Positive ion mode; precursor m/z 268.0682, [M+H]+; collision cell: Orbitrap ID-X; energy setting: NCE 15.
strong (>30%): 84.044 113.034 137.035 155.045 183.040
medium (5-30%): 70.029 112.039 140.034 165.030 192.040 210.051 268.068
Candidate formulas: C9H15ClFN3OS (+0.3 ppm), C8H15FN3O2PS (+1.0 ppm), C9H9N5O5 (+2.1 ppm), C12H8F3N3O (-3.8 ppm); 14 CHNOPSFCl formulas within 5 ppm
Give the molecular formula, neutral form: C9H9N5O5
Inferred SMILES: [N-]=[N+]=NC1(CO)OC2C(Oc3nc(=O)ccn32)C1O
